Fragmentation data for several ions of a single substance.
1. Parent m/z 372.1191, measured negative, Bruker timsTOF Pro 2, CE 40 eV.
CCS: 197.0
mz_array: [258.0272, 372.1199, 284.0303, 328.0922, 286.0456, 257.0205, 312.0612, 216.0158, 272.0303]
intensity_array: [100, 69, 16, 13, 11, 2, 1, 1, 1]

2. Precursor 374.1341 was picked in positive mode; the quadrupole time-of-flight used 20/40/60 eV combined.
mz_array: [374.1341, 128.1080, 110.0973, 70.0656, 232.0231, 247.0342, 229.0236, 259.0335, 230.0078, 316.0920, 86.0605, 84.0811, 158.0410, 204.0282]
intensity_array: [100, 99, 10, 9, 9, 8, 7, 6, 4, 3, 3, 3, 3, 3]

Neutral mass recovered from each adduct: 373.1264 from 372.1191 as [M-H]-; 373.1268 from 374.1341 as [M+H]+.
1. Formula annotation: C19H20FN3O2S
2. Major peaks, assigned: from the [M+H]+ precursor, 247.0342 C12H8FN2OS+, 229.0236 C12H6FN2S+, 128.1080 C7H14NO+, 110.0973 C7H12N+, 70.0656 C4H8N+
3. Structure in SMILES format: CC1CN(Cc2nc3cc(-c4ccc(F)cc4)sc3c(=O)[nH]2)CC(C)O1
